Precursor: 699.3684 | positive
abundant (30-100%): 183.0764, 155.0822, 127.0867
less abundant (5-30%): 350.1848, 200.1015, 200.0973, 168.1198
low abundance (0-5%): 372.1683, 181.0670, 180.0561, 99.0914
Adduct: [2M+H]+
Formula: C18H24FN3O3
Fragments: 200.1015 C8H14N3O3+, 183.0764 C8H11N2O3+, 127.0867 C6H11N2O+
Smiles: CCN1CCN(CC(=O)NCC(C)(C)c2ccccc2F)C(=O)C1=O
Instrument: Bruker timsTOF Pro 2
Collision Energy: 60 eV
